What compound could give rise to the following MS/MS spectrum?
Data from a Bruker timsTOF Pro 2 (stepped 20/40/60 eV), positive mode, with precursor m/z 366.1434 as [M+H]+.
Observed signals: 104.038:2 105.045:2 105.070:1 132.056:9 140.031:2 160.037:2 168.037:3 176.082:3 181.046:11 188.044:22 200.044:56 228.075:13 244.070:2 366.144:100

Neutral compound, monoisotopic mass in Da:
365.1351
What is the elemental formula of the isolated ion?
C18H19F3N3O2+
Give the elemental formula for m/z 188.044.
C7H5F3N3+
Neutral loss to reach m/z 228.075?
C8H10O2
Deduce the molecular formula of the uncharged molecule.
C18H18F3N3O2
In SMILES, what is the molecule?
Cc1ccc(OCC(O)Cn2nc(C(F)(F)F)c3cnccc32)c(C)c1
Proper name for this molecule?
1-(2,4-dimethylphenoxy)-3-[3-(trifluoromethyl)-1H-pyrazolo[4,3-c]pyridin-1-yl]propan-2-ol
